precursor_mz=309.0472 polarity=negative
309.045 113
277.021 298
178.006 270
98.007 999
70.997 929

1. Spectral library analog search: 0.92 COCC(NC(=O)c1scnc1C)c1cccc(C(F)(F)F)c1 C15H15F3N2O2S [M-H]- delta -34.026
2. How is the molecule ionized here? [M-H]-
3. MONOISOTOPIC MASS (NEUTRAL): 310.0543
4. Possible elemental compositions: C14H15ClN2O2S (+0.6 ppm), C13H17Cl2FO3 (+1.9 ppm), C17H8F2N2O2 (-2.9 ppm), C9H15N2O8P (-6.9 ppm); 80 CHNOPSFCl formulas within 10 ppm
5. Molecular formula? C14H15ClN2O2S
6. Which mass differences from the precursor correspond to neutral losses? CH4O (methanol) to 277.021
7. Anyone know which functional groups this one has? amide, methoxy, benzene ring, thiazole, aryl chloride
8. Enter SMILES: COCC(NC(=O)c1scnc1C)c1ccc(Cl)cc1
9. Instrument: Bruker timsTOF Pro 2
10. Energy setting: 20/40/60 eV combined
11. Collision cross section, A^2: 173.1
